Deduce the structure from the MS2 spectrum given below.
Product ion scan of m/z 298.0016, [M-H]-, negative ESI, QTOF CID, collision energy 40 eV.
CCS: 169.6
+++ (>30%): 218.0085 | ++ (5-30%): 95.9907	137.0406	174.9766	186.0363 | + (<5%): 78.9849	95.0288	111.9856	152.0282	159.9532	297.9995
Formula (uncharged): C12H10FNO3S2
Functional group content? amide, benzene ring, thiophene, aryl fluoride
In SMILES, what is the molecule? CS(=O)(=O)c1ccsc1NC(=O)c1cccc(F)c1
So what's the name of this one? 3-fluoro-N-(3-methanesulfonylthiophen-2-yl)benzamide
